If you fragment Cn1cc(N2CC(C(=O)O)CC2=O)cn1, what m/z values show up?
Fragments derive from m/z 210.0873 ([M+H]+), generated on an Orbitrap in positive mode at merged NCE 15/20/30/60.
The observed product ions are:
- + (<5%): 44.049 / 68.049 / 69.044 / 95.060 / 96.055
- ++ (5-30%): 42.034 / 80.049 / 83.060 / 110.071 / 164.082
- +++ (>30%): 210.087
